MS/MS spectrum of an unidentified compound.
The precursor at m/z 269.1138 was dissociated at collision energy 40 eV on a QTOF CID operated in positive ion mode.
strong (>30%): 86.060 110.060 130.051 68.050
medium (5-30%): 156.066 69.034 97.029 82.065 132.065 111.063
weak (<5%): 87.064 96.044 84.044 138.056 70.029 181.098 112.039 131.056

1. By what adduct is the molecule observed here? [M+H]+
2. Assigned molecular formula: C12H16N2O5
3. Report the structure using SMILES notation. Cc1noc(C)c1CC(=O)N1CCOCC1C(=O)O
